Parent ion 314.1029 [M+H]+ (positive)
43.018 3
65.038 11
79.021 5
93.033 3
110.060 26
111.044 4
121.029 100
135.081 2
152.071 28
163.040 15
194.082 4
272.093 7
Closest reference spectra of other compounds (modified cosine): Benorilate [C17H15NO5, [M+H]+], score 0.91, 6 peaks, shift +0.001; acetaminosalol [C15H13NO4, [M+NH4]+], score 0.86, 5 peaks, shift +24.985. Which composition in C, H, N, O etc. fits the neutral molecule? C17H15NO5. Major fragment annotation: 152.071 C8H10NO2+; 121.029 C7H5O2+; 110.060 C6H8NO+. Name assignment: Parcetasal. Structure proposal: CC(=O)Nc1ccc(OC2(C)OC(=O)c3ccccc3O2)cc1. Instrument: Orbitrap ID-X. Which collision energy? NCE 15/20/60 merged.
